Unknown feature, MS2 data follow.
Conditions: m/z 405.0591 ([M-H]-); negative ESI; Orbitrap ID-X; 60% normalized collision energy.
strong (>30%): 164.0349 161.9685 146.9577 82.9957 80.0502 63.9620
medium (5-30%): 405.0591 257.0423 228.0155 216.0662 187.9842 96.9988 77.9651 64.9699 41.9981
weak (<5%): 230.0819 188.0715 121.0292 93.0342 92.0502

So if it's [M-H]-, the molecule itself is 405.0591 + 1.0073 = 406.0664 Da.
124 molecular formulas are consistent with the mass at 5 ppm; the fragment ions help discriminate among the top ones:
C9H18ClF2N8O2PS -1.0 ppm, 100%
C15H19FN2O6S2 -1.2 ppm, 100%
C12H17F3N2O8S +1.5 ppm, 94%
C18H18N2O5S2 +1.6 ppm, 98%
Result: C18H18N2O5S2 (+1.6 ppm, RDBE 11). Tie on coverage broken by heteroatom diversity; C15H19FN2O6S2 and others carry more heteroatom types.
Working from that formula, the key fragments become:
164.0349 C8H6NO3-, loss of C10H11NO2S2
161.9685 C4H4NO2S2-, loss of C14H13NO3
146.9577 C4H3O2S2-, loss of C14H14N2O3
96.9988 C4H3NS-, loss of C14H14NO5S
82.9957 C4H3S-, loss of C14H14N2O5S
80.0502 C5H6N-, loss of C13H11NO5S2
63.9620 O2S-, loss of C18H17N2O3S
The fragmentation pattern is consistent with O=C(c1ccc2c(c1)OCO2)N1CC2CC1CC2NS(=O)(=O)c1cccs1, formula C18H18N2O5S2.
